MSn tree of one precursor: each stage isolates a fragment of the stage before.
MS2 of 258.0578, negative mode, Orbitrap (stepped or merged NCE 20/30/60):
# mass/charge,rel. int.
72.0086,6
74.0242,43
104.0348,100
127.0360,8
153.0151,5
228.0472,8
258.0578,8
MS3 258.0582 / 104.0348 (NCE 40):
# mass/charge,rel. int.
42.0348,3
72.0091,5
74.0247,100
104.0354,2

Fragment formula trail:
C11H10F2NO4-, minus C8H4F2O gives C3H6NO3-
Which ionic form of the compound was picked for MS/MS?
[M-H]-
Deduce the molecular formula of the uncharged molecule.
C11H11F2NO4
Output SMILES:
C(CO)(NC(=O)Cc1ccc(F)c(F)c1)C(=O)O
